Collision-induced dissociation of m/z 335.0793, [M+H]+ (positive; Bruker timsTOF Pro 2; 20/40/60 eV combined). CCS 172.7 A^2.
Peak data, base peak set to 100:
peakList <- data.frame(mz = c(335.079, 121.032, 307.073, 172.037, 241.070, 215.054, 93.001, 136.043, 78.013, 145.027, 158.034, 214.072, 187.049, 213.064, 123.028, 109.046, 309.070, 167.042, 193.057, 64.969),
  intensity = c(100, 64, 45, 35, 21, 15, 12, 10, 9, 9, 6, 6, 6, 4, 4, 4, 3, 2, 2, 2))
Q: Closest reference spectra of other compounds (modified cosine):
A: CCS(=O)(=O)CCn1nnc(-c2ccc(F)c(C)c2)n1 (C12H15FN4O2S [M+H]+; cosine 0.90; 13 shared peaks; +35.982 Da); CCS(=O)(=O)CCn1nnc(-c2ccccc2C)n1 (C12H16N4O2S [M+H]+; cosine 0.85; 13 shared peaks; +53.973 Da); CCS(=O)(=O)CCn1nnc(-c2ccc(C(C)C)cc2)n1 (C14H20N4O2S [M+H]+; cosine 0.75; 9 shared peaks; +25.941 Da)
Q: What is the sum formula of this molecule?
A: C12H13F3N4O2S
Q: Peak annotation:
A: 241.070 C10H8F3N4+, 215.054 C8H6F3N4+, 93.001 C2H5O2S+
Q: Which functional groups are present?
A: sulfone; benzene ring; trifluoromethyl
Q: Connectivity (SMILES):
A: CCS(=O)(=O)CCn1nnc(-c2cccc(C(F)(F)F)c2)n1
Q: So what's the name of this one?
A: 2-[2-(ethanesulfonyl)ethyl]-5-[3-(trifluoromethyl)phenyl]-2H-1,2,3,4-tetrazole
